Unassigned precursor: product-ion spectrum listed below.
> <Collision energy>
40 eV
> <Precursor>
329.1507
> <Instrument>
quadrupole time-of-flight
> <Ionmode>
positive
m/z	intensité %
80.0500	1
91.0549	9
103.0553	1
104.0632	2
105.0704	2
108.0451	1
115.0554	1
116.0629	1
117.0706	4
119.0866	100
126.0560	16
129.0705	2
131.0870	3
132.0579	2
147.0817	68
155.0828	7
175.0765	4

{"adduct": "[M+H]+", "formula": "C18H20N2O4", "groups": "amide; alcohol; benzene ring", "smiles": "Cc1cc2c(cc1C)OC(C(=O)N1CC(c3cc(CO)on3)C1)C2"}
